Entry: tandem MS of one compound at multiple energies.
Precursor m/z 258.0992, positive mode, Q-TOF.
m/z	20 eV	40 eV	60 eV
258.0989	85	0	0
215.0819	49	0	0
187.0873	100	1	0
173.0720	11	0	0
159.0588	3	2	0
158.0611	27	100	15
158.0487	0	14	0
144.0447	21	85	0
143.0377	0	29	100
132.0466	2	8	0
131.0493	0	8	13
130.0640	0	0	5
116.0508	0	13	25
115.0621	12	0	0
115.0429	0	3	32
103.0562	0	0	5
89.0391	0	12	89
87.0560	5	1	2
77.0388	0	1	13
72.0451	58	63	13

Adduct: [M+H]+
Predicted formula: C12H11N5O2
SMILES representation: CNC(=O)Cn1nnc(-c2cc3ccccc3o2)n1
